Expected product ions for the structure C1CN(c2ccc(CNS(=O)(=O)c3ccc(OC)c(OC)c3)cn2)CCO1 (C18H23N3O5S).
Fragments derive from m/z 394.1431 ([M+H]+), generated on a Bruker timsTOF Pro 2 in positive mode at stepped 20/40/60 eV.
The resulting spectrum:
peak_mz = { 106.0596, 148.0876, 164.0938, 165.1025, 177.1028, 192.1136, 394.1439 };
rel_int = { 107, 167, 112, 156, 571, 143, 999 };
assignment = ["", "C8H10N3+", "", "C9H13N2O+", "C10H13N2O+", "C10H14N3O+", "C18H24N3O5S+"]
